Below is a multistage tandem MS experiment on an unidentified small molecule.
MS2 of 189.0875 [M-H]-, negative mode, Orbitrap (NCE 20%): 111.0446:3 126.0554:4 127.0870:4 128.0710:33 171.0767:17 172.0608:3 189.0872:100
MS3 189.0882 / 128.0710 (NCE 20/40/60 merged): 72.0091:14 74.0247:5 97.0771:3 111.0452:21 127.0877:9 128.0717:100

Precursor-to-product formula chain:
C7H13N2O4-, minus CH3NO2 gives C6H10NO2-
FORMULA: C7H14N2O4
NAME: 2,6-Diaminopimelic acid
SMILES: NC(CCCC(N)C(=O)O)C(=O)O
MAIN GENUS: Streptomyces
